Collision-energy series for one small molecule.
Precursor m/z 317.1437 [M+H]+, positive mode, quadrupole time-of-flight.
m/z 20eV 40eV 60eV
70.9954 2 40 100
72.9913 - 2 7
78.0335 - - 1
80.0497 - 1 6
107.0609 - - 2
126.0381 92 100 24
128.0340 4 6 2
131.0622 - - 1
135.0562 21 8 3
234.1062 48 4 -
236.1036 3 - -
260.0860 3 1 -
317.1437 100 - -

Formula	C16H20N4OS
Smiles	C=CCNC(=O)c1ccc(N(C)Cc2csc(CC)n2)nc1
